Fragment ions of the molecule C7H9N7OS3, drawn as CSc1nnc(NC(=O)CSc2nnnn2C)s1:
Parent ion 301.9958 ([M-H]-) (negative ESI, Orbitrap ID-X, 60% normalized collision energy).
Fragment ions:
40.0062 9, 41.9980 5, 42.0093 7, 55.0296 100, 57.9751 40, 66.0091 4, 84.9859 26, 112.9809 28, 115.0077 10, 123.0418 3, 139.9916 9
